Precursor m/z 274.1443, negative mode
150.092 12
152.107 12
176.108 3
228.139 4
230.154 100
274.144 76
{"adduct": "[M-H]-", "candidate_formulas": "C14H23F2NS (-1.3 ppm), C10H22N5O2P (+1.7 ppm), C16H21NO3 (-2.1 ppm), C9H18FN7O2 (+3.5 ppm), C9H21N7OS (-4.6 ppm); 7 CHNOPSFCl formulas within 5 ppm", "formula": "C16H21NO3", "fragments": "230.154 C15H20NO-, 228.139 C15H18NO-, 152.107 C9H14NO-, 150.092 C9H12NO-", "neutral_losses": "CO2 (carbon dioxide) to 230.154, CH2O2 (formic acid (or H2O + CO)) to 228.139", "smiles": "O=C(NC1C=CCC(C(=O)O)C1)C1CC2C=CC1CC2", "instrument": "Orbitrap ID-X", "collision_energy": "NCE 20%"}
